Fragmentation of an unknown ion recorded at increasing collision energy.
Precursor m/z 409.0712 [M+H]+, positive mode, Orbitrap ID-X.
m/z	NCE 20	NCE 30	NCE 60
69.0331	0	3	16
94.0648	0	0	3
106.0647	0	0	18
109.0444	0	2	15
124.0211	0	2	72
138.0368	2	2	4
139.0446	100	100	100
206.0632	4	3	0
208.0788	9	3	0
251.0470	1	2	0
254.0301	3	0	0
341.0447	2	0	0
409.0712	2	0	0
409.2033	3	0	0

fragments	139.0446 C7H9NS+; 124.0211 C6H6NS+; 106.0647 C7H8N+; 69.0331 C4H5O+
formula	C18H20N2O3S3
smiles	CSc1ccccc1NS(=O)(=O)c1cc2c(s1)CCN(C(=O)C1CC1)C2
name	5-CYCLOPROPANECARBONYL-N-[2-(METHYLSULFANYL)PHENYL]-4H,5H,6H,7H-THIENO[3,2-C]PYRIDINE-2-SULFONAMIDE
